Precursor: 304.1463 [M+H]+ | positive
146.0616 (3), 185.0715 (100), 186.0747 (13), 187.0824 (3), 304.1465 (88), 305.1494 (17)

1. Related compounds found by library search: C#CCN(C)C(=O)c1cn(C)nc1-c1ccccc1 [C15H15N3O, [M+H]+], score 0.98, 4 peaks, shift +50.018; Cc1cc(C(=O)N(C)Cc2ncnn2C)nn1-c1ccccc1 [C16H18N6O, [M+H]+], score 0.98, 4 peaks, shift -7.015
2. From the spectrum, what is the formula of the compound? C16H18FN3O2
3. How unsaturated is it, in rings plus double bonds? 9
4. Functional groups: amide; benzene ring; morpholine; pyrazole
5. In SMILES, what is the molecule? Cc1ccccc1-n1cc(C(=O)N2CCOC(CF)C2)cn1
6. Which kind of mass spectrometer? Bruker timsTOF Pro 2
7. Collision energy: 20 eV
8. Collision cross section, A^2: 172.6
